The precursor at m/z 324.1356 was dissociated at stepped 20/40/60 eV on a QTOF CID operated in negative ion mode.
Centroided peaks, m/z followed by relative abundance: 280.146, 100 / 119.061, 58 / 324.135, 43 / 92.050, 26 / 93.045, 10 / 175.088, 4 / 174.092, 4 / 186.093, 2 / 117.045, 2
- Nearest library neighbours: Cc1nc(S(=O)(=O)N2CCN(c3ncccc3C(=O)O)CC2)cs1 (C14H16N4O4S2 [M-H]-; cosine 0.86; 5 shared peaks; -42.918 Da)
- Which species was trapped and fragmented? [M-H]-
- How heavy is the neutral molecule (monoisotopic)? 325.1426
- Which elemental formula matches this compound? C18H19N3O3
- Formula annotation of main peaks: 280.146 C17H18N3O-; 175.088 C10H11N2O-; 174.092 C11H12NO-; 119.061 C7H7N2-; 93.045 C5H5N2-; 92.050 C6H6N-
- Propose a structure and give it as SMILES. O=C(O)c1cccc(N2CCCC(C(=O)Nc3ccccc3)C2)n1
